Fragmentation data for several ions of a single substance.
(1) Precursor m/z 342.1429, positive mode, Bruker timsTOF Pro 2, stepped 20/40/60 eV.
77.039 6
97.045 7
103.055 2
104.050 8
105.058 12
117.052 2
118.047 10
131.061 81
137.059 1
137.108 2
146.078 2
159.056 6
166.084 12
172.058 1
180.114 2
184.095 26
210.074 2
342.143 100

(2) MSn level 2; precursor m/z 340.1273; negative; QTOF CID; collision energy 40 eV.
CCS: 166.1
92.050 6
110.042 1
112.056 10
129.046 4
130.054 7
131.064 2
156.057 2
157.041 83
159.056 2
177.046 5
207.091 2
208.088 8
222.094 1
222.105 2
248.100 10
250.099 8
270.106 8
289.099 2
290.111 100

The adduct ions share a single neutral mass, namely 341.1356 from 342.1429 as [M+H]+, 341.1346 from 340.1273 as [M-H]-.
formula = C16H18F3N3O2
fragments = from the [M+H]+ precursor, 184.095 C7H13F3NO+, 166.084 C7H11F3N+, 131.061 C8H7N2+
smiles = FC(F)(F)C1(CO)CCN(C(=O)Cc2ccc3[nH]ncc3c2)CC1
